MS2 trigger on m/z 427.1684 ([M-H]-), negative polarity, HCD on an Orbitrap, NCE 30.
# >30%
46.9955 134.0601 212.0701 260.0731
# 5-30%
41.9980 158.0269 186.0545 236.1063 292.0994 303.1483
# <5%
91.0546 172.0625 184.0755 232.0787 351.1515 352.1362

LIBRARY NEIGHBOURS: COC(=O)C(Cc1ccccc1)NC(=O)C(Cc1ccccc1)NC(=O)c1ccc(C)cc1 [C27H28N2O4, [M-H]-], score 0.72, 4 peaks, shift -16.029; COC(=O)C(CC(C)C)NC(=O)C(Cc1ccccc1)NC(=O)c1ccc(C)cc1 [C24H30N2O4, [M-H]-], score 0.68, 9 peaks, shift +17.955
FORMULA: C23H28N2O4S
DIAGNOSTIC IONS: 41.9980 = cyanate
SMILES: COC(=O)C(CCSC)NC(=O)C(Cc1ccccc1)NC(=O)c1ccc(C)cc1
